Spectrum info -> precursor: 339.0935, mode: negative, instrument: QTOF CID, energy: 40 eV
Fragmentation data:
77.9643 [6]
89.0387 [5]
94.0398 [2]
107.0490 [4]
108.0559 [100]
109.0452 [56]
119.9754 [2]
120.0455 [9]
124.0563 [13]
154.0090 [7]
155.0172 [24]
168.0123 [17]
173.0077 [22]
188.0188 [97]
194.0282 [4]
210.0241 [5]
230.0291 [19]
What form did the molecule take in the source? [M-H]-. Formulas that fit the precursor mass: C15H23Cl2FO3 (-0.2 ppm), C14H17FN4O3S (+0.7 ppm), C22H13FN2O (-1.2 ppm), C12H19F2N2O5P (+2.4 ppm), C13H21FO7S (+4.6 ppm); 88 CHNOPSFCl formulas within 10 ppm. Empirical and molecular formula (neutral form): C14H17FN4O3S. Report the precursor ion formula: C14H16FN4O3S-. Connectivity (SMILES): Cc1cccc(S(=O)(=O)NCC2CCC(c3ncn[nH]3)O2)c1F.
